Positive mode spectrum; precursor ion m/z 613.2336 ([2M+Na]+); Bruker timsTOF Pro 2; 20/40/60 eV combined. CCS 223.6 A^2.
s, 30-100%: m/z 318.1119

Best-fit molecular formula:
C15H18FNO4
